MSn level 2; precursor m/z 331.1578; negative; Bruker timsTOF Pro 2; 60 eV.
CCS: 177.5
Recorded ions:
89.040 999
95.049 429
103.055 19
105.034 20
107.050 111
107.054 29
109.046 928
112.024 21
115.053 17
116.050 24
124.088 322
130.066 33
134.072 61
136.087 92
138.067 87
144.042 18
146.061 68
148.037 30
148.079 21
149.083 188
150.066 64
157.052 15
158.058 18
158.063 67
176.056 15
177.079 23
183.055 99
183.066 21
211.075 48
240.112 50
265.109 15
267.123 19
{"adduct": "[M-H]-", "formula": "C17H21FN4O2", "name": "4-(2-fluoro-5-methylbenzoyl)-2-(3-propyl-1H-1,2,4-triazol-5-yl)morpholine", "smiles": "CCCc1n[nH]c(C2CN(C(=O)c3cc(C)ccc3F)CCO2)n1"}
